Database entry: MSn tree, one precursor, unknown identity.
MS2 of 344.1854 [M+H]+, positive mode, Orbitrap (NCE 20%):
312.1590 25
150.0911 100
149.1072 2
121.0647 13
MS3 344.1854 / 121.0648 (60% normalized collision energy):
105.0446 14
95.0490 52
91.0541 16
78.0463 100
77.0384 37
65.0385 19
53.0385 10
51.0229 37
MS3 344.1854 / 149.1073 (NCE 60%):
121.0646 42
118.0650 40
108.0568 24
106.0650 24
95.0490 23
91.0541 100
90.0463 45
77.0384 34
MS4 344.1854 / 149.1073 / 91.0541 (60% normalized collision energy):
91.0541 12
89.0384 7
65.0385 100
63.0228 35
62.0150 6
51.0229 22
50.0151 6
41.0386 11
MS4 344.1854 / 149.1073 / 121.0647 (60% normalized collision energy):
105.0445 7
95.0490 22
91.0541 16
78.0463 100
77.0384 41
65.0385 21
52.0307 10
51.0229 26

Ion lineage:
C20H26NO4+, minus C12H17NO3 gives C8H9O+
- Empirical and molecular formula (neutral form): C20H25NO4
- Candidate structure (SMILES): COc1ccc(CCC(=O)NCC(OC)c2cccc(OC)c2)cc1
